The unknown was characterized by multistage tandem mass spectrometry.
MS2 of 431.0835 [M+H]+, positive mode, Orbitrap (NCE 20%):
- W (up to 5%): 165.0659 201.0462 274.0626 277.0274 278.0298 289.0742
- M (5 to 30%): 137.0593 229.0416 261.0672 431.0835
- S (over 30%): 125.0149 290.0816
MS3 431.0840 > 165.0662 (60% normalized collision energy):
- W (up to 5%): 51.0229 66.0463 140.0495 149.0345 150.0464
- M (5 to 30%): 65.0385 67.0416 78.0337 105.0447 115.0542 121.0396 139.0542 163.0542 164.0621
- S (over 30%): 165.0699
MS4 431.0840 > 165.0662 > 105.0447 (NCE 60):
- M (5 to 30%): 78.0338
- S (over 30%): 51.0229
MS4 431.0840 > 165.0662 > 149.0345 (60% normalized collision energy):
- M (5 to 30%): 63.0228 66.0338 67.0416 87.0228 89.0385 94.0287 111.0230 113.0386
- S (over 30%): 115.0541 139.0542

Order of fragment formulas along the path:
C21H20ClN2O4S+ -(C13H11ClO2S)-> C8H9N2O2+ -(C2H4O2)-> C6H5N2+
C21H20ClN2O4S+ -(C13H11ClO2S)-> C8H9N2O2+ -(CH4)-> C7H5N2O2+
Formula: C21H19ClN2O4S
Smiles: COc1cccc(C=NNS(=O)(=O)c2ccccc2)c1OCc1cccc(Cl)c1
